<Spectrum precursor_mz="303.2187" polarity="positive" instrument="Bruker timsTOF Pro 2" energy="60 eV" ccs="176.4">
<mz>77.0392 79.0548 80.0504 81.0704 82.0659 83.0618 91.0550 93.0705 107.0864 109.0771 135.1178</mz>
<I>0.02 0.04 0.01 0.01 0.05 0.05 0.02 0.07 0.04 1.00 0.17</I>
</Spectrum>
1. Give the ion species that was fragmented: [M+H]+
2. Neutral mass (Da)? 302.2107
3. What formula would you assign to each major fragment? 135.1178 C10H15+, 109.0771 C6H9N2+, 107.0864 C8H11+, 93.0705 C7H9+, 83.0618 C4H7N2+
4. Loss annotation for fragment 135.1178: C7H12N4O
5. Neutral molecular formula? C17H26N4O
6. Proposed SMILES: CC(NC(=O)NC12CC3CC(CC(C3)C1)C2)c1ccn(C)n1
